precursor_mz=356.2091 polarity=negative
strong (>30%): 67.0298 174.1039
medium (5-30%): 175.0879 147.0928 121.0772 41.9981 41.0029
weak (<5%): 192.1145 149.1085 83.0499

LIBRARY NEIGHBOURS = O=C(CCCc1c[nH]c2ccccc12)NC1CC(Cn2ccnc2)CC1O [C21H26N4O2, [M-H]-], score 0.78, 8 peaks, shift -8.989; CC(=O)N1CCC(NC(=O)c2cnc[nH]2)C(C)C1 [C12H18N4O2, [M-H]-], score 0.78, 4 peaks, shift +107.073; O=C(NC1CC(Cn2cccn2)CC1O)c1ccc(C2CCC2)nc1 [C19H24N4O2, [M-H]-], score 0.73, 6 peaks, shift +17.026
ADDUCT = [M-H]-
FORMULA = C19H27N5O2
FRAGMENTS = 175.0879 C10H11N2O-, 174.1039 C10H12N3-, 147.0928 C9H11N2-, 121.0772 C7H9N2-, 67.0298 C3H3N2-
DIAGNOSTIC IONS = 41.9981 = cyanate
SMILES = O=C(CCc1n[nH]c2c1CCCC2)NC1CC(Cn2cccn2)CC1O
INSTRUMENT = Orbitrap ID-X
COLLISION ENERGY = NCE 60%
